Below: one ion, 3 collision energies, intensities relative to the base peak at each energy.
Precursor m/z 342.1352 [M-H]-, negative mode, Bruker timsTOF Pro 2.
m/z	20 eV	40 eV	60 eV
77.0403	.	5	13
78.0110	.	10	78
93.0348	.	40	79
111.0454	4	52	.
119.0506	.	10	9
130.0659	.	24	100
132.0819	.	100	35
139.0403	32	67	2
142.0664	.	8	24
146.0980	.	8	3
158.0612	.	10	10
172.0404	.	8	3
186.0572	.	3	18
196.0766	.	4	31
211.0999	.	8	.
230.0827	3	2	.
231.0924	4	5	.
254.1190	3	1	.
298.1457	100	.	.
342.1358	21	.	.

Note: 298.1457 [C18H20NO3-] is the top peak at low CE, replaced by 130.0659 [C9H8N-] once the energy is high.
fragments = 298.1457 C18H20NO3-; 196.0766 C13H10NO-; 186.0572 C11H8NO2-; 158.0612 C10H8NO-; 142.0664 C10H8N-; 139.0403 C7H7O3-; 132.0819 C9H10N-; 130.0659 C9H8N-
formula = C19H21NO5
smiles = c1(CC)oc(C(=O)N2CC(C)OCC2c2ccccc2)cc1C(=O)O
